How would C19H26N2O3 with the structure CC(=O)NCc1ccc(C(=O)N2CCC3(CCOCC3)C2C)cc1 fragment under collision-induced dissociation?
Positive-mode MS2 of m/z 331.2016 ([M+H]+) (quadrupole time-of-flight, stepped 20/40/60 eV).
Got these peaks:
331.2032:100 176.0715:23 272.1648:14 91.0548:10 244.1703:7 134.0610:5 106.0662:5 146.0613:5 154.1240:4 118.0425:3 89.0392:3
